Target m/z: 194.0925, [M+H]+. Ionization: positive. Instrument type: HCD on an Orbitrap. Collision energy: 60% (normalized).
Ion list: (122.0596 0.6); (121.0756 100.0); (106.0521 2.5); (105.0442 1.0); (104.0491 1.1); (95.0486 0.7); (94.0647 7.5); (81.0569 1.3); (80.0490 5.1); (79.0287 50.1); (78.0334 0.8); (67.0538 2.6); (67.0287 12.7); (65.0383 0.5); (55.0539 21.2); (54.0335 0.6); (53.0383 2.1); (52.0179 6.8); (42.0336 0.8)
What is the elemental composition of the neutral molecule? C9H11N3O2. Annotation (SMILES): O=C(O)c1cc(N2CCCC2)ncn1.
